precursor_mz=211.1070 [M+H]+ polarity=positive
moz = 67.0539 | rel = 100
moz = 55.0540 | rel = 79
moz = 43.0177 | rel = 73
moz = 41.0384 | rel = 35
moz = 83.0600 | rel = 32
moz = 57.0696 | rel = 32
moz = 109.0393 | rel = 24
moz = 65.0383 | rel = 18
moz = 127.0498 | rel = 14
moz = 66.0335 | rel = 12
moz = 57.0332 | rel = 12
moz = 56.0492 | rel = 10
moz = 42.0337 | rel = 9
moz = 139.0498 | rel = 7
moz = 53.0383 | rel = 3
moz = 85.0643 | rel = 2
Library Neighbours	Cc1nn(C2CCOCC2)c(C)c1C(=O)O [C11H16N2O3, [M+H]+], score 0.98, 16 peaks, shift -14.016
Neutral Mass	210.1004
Formula	C10H14N2O3
Smiles	O=C(O)c1cn(C2CCOCC2)nc1C
Name	3-methyl-1-(oxan-4-yl)-1H-pyrazole-4-carboxylic acid
Instrument	Orbitrap ID-X
Collision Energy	60% (normalized)
